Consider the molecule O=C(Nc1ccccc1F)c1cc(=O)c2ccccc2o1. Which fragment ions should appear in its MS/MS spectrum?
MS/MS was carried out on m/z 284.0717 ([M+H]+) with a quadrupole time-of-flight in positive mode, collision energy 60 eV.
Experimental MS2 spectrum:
mz:77.039 ab:100; mz:91.055 ab:52; mz:147.045 ab:21; mz:105.034 ab:15; mz:89.039 ab:13; mz:121.029 ab:12; mz:83.029 ab:11; mz:110.041 ab:10
mz:65.039 ab:7; mz:90.034 ab:5; mz:93.034 ab:5
